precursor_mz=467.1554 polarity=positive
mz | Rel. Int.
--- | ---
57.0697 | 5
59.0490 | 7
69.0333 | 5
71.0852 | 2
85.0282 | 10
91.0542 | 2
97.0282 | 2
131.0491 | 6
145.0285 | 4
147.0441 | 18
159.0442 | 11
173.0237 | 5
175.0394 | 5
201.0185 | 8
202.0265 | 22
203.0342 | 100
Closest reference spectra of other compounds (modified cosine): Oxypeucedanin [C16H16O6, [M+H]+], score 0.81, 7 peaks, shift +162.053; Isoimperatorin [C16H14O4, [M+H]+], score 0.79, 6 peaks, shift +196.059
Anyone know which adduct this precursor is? [M+H]+
So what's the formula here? C22H26O11
Assign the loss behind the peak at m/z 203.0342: C11H20O7
Based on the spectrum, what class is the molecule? Coumarins and derivatives / Furanocoumarins
2D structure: c12ccoc1cc1oc(=O)ccc1c2OCC(O)C(C)(C)OC1OC(CO)C(O)C(O)C1O
MS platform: Orbitrap ID-X
Energy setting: 60% (normalized)
